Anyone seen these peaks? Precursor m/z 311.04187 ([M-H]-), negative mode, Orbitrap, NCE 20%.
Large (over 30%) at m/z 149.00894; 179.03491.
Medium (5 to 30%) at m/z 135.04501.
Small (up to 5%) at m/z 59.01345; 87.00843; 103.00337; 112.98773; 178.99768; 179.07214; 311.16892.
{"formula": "C13H12O9", "fragments": "179.03491 C9H7O4-, 149.00894 C4H5O6-, 135.04501 C8H7O2-, 87.00843 C3H3O3-", "neutral_losses": "C9H6O3 (a caffeoyl unit) to 149.00894", "diagnostic_ions": "179.03491 = caffeate", "rdbe": "8", "np_class": "Shikimates and Phenylpropanoids > Phenylpropanoids (C6-C3)", "name": "caftaric acid", "smiles": "O=C(C=Cc1ccc(O)c(O)c1)OC(C(=O)O)C(O)C(=O)O", "reported_from": "Vitis vinifera, Echinacea purpurea, Echinacea pallida, Echinacea angustifolia, among others"}
